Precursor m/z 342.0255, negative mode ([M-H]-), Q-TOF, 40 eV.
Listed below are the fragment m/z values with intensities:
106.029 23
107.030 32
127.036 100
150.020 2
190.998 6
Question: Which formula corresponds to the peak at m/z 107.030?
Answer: C7H4F-
Question: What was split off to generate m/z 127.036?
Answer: C7H5NO5S
Question: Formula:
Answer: C14H11F2NO5S
Question: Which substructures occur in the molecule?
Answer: carboxylic acid; phenol; aniline nitrogen; sulfonamide; benzene ring; aryl fluoride
Question: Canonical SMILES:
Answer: Cc1cc(S(=O)(=O)Nc2ccc(C(=O)O)cc2O)c(F)cc1F
